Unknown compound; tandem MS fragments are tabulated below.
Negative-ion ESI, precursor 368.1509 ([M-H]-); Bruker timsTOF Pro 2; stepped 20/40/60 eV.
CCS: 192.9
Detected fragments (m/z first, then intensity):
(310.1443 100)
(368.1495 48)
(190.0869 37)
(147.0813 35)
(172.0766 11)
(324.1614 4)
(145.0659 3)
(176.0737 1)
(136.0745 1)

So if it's [M-H]-, the molecule itself is 368.1509 + 1.0073 = 369.1582 Da.
66 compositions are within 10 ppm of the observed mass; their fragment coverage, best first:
C14H23N7O3S -0.4 ppm, 99%
C21H23NO5 +1.5 ppm, 97%
C16H24ClN5O3 +3.8 ppm, 97%
C15H24N5O4P +4.3 ppm, 97%
Parsimony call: C21H23NO5 (+1.5 ppm, RDBE 11) beats C14H23N7O3S, which covers the fragments equally but needs more heteroatom kinds.
Product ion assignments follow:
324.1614 C20H22NO3-, loss of carbon dioxide (CO2)
310.1443 C19H20NO3-, loss of C2H2O2
190.0869 C11H12NO2-, loss of C10H10O3
172.0766 C11H10NO-, loss of C10H12O4
147.0813 C10H11O-, loss of C11H11NO4
Fragmentation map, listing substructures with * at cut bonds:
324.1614 *COc1ccc(CCNC(=O)C2Cc3cc(C)c(C)cc3O2)cc1
310.1443 *Oc1ccc(CCNC(=O)C2Cc3cc(C)c(C)cc3O2)cc1
190.0869 *NC(=O)C1Cc2cc(C)c(C)cc2O1
147.0813 *C1Cc2cc(C)c(C)cc2O1
Best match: 2-(4-{2-[(5,6-dimethyl-2,3-dihydro-1-benzofuran-2-yl)formamido]ethyl}phenoxy)acetic acid (C21H23NO5), SMILES Cc1cc2c(cc1C)OC(C(=O)NCCc1ccc(OCC(=O)O)cc1)C2
